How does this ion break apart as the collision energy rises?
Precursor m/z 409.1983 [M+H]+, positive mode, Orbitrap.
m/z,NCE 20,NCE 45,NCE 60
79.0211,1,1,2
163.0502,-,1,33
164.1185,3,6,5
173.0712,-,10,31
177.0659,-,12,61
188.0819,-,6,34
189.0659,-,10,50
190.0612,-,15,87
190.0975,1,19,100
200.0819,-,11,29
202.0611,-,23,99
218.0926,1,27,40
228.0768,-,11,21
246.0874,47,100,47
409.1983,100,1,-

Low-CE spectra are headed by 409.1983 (C21H25N6O3+); high-CE spectra are headed by 190.0975 (C10H12N3O+).
Q: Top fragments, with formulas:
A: 246.0874 C12H12N3O3+, 228.0768 C12H10N3O2+, 218.0926 C11H12N3O2+, 202.0611 C10H8N3O2+, 200.0819 C11H10N3O+, 190.0975 C10H12N3O+, 190.0612 C9H8N3O2+, 189.0659 C10H9N2O2+
Q: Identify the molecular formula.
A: C21H24N6O3
Q: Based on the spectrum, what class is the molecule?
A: Piperazines
Q: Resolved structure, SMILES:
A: Cc1oc2ncnc(N3CCOCC3)c2c1C(=O)N1CCN(c2ccccn2)CC1
Q: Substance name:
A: 4-{6-METHYL-5-[4-(PYRIDIN-2-YL)PIPERAZINE-1-CARBONYL]FURO[2,3-D]PYRIMIDIN-4-YL}MORPHOLINE
